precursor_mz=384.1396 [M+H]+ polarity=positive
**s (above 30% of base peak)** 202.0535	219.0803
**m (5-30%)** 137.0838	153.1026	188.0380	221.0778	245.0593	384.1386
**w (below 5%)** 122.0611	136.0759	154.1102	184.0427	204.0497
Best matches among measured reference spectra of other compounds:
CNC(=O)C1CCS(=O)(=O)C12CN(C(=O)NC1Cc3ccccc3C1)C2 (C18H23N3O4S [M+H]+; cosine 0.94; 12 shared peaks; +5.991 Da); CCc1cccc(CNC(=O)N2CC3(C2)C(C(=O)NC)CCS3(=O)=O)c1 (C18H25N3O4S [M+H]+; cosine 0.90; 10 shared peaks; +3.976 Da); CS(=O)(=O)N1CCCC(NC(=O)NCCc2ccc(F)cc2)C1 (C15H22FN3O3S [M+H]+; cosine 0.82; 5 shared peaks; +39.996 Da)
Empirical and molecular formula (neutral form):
C17H22FN3O4S
Loss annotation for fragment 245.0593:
C8H10FN
Functional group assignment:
amide; sulfone; urea; benzene ring; aryl fluoride
Structure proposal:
CNC(=O)C1CCS(=O)(=O)C12CN(C(=O)NCCc1cccc(F)c1)C2
MS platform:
Bruker timsTOF Pro 2
Energy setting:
20 eV
CCS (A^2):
184.5
